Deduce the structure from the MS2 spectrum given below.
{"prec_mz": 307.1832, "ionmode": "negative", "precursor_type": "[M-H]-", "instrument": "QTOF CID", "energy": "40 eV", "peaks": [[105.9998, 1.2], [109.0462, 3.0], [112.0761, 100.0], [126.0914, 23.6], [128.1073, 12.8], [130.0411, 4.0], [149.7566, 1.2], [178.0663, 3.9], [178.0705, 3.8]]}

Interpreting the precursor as [M-H]- gives M = 307.1832 + 1.0073, i.e. 308.1905 Da.
Accurate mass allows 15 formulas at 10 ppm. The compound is C17H25FN2O2 (+1.5 ppm, 6 rings plus double bonds).
Consistent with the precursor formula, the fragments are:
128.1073 C7H14NO-, loss of C10H10FNO
126.0914 C7H12NO-, loss of C10H12FNO
112.0761 C6H10NO-, loss of C11H14FNO
109.0462 C7H6F-, loss of C10H18N2O2
Here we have N-[3-(3-fluorophenyl)propyl]-2-(2-hydroxypropan-2-yl)pyrrolidine-1-carboxamide, C17H25FN2O2, whose SMILES is c1ccc(F)cc1CCCNC(=O)N1CCCC1C(C)(C)O.
